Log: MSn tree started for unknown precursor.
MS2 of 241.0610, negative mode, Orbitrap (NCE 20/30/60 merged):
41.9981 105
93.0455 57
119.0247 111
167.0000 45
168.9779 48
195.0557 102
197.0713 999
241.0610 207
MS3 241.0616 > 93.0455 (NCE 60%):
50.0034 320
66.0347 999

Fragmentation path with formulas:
C13H9N2O3- -(C8H4O3)-> C5H5N2-
ADDUCT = [M-H]-
FORMULA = C13H10N2O3
SMILES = O=C(Nc1cnccc1C(=O)O)c1ccccc1
